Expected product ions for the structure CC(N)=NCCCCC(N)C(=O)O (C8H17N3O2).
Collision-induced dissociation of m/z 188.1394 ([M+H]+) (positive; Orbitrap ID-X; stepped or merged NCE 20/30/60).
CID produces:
42.034|13[C2H4N+] 56.049|12[C3H6N+] 59.060|8[C2H7N2+] 67.054|12[C5H7+] 84.081|100[C5H10N+] 130.086|56[C6H12NO2+] 143.118|33[C7H15N2O+] 188.140|38[C8H18N3O2+]
